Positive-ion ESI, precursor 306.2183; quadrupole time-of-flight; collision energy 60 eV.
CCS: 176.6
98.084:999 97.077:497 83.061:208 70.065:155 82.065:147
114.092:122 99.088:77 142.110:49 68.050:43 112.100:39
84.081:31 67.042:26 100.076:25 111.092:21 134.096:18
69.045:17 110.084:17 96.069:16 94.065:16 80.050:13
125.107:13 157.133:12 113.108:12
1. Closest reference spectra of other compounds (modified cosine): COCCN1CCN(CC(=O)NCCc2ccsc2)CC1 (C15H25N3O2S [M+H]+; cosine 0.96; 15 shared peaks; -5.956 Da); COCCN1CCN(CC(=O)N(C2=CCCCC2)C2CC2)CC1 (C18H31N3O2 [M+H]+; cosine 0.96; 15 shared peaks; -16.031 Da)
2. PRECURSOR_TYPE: [M+H]+
3. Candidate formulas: C10H27N9S (0.0 ppm), C17H27N3O2 (+2.3 ppm), C10H24FN9O (+7.3 ppm); 9 CHNOPSFCl formulas within 10 ppm
4. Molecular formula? C17H27N3O2
5. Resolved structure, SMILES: COCCN1CCN(CC(=O)Nc2cccc(C)c2C)CC1
